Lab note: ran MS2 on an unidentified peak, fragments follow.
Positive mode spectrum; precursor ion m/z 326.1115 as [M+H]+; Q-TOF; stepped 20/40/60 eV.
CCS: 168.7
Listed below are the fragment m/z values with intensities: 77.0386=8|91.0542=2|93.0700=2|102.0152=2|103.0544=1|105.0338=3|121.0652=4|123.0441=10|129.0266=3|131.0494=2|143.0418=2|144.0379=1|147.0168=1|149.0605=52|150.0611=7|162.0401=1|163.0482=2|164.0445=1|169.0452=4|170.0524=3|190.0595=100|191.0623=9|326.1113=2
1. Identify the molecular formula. C15H14F3N3O2
2. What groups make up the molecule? aniline nitrogen; benzene ring; pyrimidine; trifluoromethyl
3. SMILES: CN(Cc1ccc2c(c1)OCCO2)c1nccc(C(F)(F)F)n1
4. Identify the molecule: N-[(2,3-dihydro-1,4-benzodioxin-6-yl)methyl]-N-methyl-4-(trifluoromethyl)pyrimidin-2-amine
